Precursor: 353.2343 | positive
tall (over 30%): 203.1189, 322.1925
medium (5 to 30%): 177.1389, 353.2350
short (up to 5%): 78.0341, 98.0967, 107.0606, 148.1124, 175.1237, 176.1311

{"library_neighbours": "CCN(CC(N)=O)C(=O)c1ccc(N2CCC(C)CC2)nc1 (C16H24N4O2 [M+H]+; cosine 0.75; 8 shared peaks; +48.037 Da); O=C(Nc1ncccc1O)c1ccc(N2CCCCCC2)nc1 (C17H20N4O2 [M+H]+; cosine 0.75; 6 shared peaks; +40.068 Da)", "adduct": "[M+H]+", "formula": "C21H28N4O", "smiles": "CNCc1ccc(CNC(=O)c2ccc(N3CCC(C)CC3)nc2)cc1", "instrument": "Bruker timsTOF Pro 2", "collision_energy": "stepped 20/40/60 eV", "ccs": "194.3"}
